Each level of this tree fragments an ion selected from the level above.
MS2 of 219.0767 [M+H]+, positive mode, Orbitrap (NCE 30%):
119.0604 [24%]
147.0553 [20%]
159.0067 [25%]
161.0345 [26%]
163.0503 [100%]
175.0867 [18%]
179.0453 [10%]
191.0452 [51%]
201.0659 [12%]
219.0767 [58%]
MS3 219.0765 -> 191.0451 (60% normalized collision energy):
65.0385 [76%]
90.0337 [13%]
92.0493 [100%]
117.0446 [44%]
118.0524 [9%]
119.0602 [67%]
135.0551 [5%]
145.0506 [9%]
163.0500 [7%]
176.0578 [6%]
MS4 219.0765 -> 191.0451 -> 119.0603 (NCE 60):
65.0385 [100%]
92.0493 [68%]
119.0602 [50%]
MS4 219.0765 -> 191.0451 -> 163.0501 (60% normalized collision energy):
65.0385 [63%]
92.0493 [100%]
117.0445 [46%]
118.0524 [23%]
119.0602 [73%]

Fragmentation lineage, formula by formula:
C11H11N2O3+ -(C2H4)-> C9H7N2O3+ -(C2O3)-> C7H7N2+
C11H11N2O3+ -(C2H4)-> C9H7N2O3+ -(CO)-> C8H7N2O2+
Formula: C11H10N2O3
Smiles: O=C(O)c1ccc2[nH]c(=O)n(C3CC3)c2c1
